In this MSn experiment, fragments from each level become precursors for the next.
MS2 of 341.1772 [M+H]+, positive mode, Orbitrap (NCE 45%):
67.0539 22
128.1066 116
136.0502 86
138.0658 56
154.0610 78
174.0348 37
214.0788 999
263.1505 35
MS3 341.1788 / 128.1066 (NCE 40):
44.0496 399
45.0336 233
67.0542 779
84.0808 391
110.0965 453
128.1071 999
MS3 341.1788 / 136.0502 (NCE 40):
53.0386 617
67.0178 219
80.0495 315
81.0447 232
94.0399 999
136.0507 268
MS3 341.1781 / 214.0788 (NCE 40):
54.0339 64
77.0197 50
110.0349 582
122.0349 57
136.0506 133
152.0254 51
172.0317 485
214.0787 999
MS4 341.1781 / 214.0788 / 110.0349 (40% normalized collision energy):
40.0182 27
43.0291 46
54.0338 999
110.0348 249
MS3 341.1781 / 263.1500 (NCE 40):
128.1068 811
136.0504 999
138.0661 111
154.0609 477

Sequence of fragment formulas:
C16H23F2N4O2+, minus C9H9F2N3O gives C7H14NO+
C16H23F2N4O2+, minus C10H17F2NO gives C6H6N3O+
C16H23F2N4O2+, minus C7H13NO gives C9H10F2N3O+, minus C5H6F2 gives C4H4N3O+
C16H23F2N4O2+, minus C3H4F2 gives C13H19N4O2+
- Which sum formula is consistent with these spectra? C16H22F2N4O2
- Resolved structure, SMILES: CC1CC(C(F)F)n2ncc(C(=O)N3CCOC4CCCC43)c2N1
